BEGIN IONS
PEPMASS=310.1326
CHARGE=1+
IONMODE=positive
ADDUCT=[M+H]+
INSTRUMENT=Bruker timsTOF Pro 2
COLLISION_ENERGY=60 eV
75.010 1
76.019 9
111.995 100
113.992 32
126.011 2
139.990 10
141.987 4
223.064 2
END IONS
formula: C15H20ClN3O2
smiles: O=C(c1ccc(Cl)cn1)N1CCCC1CN1CCOCC1
name: 4-{[1-(5-chloropyridine-2-carbonyl)pyrrolidin-2-yl]methyl}morpholine
